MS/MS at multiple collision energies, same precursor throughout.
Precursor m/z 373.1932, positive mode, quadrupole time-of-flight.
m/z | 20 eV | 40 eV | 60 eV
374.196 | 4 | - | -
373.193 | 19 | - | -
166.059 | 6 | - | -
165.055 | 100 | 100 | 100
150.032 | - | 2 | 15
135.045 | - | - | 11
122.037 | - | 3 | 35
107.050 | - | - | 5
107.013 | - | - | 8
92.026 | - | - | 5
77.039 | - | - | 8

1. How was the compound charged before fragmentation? [M+H]+
2. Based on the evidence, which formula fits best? C21H25FN2O3
3. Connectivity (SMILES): COc1ccc(C(=O)N2CCC(NCc3ccccc3F)CC2)c(OC)c1
